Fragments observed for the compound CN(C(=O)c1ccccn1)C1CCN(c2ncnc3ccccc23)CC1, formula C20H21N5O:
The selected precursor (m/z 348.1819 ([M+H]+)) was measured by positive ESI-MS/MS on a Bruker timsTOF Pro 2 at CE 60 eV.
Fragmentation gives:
large (over 30%): [129.045 [C8H5N2+], 158.072 [C9H8N3+]]
medium (5 to 30%): [78.035 [C5H4N+], 102.035, 104.050, 131.061 [C8H7N2+], 141.045 [C9H5N2+], 157.065, 170.073 [C10H8N3+], 184.088 [C11H10N3+]]
small (up to 5%): [106.030 [C6H4NO+], 119.062 [C7H7N2+]]
